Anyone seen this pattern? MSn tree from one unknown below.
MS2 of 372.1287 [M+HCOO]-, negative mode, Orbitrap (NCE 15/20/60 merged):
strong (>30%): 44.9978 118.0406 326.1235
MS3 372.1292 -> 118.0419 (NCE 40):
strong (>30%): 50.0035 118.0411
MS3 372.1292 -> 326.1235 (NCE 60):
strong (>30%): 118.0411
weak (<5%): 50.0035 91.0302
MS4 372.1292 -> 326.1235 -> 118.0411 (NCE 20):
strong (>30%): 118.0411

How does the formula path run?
C15H17F3N5O3- -(CH2O2)-> C14H15F3N5O- -(C8H11F3N2O)-> C6H4N3-
Formula	C14H16F3N5O
Smiles	O=C(NC1CCN(CC(F)(F)F)CC1)c1cnn2ccncc12
